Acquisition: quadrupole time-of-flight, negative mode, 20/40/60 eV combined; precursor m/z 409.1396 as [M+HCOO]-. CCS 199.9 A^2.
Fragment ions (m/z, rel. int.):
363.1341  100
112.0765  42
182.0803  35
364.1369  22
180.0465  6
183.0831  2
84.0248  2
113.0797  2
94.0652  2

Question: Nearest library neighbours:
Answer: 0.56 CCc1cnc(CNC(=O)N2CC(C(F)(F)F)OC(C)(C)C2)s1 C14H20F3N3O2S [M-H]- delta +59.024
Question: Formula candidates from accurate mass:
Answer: C16H20F4N2O3 (+1.1 ppm), C11H27ClFN4O4P (-7.8 ppm), C12H16F4N8O (+8.5 ppm); 94 CHNOPSFCl formulas within 10 ppm
Question: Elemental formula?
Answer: C16H20F4N2O3
Question: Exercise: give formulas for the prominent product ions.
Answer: 363.1341 C16H19F4N2O3-, 182.0803 C7H11F3NO-, 180.0465 C9H7FNO2-, 112.0765 C6H10NO-
Question: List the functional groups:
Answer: alcohol; urea; benzene ring; morpholine; trifluoromethyl; aryl fluoride
Question: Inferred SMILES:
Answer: CC1(C)CN(C(=O)NCc2ccc(CO)c(F)c2)CC(C(F)(F)F)O1
